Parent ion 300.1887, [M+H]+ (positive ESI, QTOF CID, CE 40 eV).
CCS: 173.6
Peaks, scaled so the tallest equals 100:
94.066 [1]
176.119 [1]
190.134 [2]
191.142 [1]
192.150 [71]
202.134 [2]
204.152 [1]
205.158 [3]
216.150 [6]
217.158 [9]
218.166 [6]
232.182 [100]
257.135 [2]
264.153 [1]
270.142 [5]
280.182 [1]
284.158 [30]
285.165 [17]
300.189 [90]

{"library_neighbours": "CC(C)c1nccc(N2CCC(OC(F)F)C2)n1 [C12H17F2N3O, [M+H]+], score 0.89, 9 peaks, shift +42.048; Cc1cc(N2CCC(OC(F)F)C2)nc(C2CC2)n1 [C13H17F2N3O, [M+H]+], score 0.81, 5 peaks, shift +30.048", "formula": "C15H23F2N3O", "fragments": "285.165 C14H21F2N3O+; 284.158 C14H20F2N3O+; 270.142 C13H18F2N3O+; 218.166 C13H20N3+", "groups": "pyrrolidine, pyrimidine", "smiles": "CC(C)c1cc(N2CCC(OC(F)F)C2)nc(C(C)C)n1"}
